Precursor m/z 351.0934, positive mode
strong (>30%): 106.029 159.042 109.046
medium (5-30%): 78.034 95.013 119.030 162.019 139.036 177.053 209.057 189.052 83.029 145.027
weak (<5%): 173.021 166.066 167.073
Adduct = [M+H]+
Neutral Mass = 350.0878
Formula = C17H13F3N2O3
Precursor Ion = C17H14F3N2O3+
Fragments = 162.019 C8H4NO3+, 159.042 C8H6F3+, 145.027 C7H4F3+, 139.036 C8H5F2+
Smiles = CN(Cc1cccc(C(F)(F)F)c1)C(=O)c1ncoc1-c1ccco1
Instrument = Bruker timsTOF Pro 2
Collision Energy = 60 eV
Ccs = 172.5
